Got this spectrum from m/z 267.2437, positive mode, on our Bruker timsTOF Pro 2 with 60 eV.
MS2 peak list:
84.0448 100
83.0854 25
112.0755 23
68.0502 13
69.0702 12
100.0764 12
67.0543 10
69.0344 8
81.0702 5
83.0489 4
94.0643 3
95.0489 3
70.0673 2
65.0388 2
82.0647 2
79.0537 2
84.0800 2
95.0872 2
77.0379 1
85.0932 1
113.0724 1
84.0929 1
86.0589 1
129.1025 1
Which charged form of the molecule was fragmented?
[M+H]+
Formula:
C16H30N2O
Enter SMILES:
CC1(C)CC(NCCC2CCC(=O)N2)CC(C)(C)C1
